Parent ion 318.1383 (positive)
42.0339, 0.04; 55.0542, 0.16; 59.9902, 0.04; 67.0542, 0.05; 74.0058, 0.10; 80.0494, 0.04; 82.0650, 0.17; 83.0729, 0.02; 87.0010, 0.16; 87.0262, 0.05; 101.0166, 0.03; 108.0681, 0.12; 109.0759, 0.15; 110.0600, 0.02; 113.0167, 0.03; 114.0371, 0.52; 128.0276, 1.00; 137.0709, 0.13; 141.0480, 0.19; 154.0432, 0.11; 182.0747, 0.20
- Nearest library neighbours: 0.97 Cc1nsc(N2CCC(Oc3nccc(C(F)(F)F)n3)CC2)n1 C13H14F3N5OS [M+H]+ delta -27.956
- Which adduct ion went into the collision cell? [M+H]+
- Monoisotopic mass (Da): 317.1310
- So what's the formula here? C15H19N5OS
- Formula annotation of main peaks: 182.0747 C8H12N3S+, 141.0480 C6H9N2S+, 128.0276 C4H6N3S+, 87.0010 C2H3N2S+, 82.0650 C5H8N+
- What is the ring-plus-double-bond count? 9
- Name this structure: 3-cyclopropyl-6-{[1-(3-methyl-1,2,4-thiadiazol-5-yl)pyrrolidin-3-yl]methoxy}pyridazine
- Structural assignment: Cc1nsc(N2CCC(COc3ccc(C4CC4)nn3)C2)n1
- Instrument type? Orbitrap ID-X
- CE: 60% (normalized)
